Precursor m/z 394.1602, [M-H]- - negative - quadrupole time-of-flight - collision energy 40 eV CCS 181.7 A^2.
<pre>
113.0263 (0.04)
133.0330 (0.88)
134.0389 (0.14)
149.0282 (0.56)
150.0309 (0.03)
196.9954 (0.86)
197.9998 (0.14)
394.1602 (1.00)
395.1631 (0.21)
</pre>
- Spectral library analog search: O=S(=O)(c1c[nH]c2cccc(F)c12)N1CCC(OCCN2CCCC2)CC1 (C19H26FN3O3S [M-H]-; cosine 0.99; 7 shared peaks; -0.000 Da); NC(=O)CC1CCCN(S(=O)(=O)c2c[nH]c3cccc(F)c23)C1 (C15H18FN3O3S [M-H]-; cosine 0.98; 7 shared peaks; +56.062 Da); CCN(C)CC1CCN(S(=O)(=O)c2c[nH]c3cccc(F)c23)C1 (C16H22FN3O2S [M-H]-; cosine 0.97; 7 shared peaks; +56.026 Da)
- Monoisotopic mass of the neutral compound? 395.1679
- So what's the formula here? C19H26FN3O3S
- Give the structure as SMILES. CC(C)C(C)NC(=O)C1CCN(S(=O)(=O)c2c[nH]c3cccc(F)c23)CC1
- Name: 1-[(4-fluoro-1H-indol-3-yl)sulfonyl]-N-(3-methylbutan-2-yl)piperidine-4-carboxamide
